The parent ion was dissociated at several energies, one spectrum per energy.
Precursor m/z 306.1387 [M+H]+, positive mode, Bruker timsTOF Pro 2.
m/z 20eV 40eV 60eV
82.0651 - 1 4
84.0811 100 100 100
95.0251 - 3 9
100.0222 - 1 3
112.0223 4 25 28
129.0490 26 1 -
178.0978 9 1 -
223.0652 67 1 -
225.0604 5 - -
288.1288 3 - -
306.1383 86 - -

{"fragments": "223.0652 C9H11N4OS+; 129.0490 C5H9N2S+; 112.0223 C5H6NS+; 84.0811 C5H10N+", "formula": "C14H19N5OS", "smiles": "c1cnc(CCNC(=O)c2ccn(C3CCCNC3)n2)s1"}
